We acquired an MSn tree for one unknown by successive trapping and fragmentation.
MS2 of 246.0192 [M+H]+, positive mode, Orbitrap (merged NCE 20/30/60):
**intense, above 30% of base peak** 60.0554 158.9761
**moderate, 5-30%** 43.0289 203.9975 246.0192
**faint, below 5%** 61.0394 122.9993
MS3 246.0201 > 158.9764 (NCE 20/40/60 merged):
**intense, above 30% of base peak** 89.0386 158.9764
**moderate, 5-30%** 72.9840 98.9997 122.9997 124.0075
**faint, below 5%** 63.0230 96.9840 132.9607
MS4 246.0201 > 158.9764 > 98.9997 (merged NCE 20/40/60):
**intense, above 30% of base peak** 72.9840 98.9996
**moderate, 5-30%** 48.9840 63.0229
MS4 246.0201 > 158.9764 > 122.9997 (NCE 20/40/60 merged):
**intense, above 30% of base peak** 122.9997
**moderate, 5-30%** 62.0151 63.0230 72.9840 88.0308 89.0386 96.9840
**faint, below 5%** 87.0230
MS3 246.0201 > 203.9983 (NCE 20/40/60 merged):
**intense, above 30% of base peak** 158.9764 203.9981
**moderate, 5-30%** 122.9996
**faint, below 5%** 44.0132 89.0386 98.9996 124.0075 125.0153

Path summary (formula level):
C9H10Cl2N3O+ -(C2H5N3O)-> C7H5Cl2+ -(C2HCl)-> C5H4Cl+
C9H10Cl2N3O+ -(C2H5N3O)-> C7H5Cl2+ -(ClH)-> C7H4Cl+
C9H10Cl2N3O+ -(CH2N2)-> C8H8Cl2NO+
Formula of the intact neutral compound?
C9H9Cl2N3O
Which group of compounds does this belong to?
Halobenzenes
SMILES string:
NC(N)=NC(=O)Cc1c(Cl)cccc1Cl
What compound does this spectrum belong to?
guanfacine
